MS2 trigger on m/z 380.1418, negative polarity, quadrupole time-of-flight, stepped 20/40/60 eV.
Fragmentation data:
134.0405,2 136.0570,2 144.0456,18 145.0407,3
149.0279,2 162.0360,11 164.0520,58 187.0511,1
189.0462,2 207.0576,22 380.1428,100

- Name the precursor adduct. [M-H]-
- Which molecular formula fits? C21H20FN3O3
- 2D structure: O=C1CCc2cc(C(=O)NC3CCC(=O)NC3c3ccccc3)c(F)cc2N1
- Assigned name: rac-7-fluoro-2-oxo-N-[(2R,3S)-6-oxo-2-phenylpiperidin-3-yl]-1,2,3,4-tetrahydroquinoline-6-carboxamide
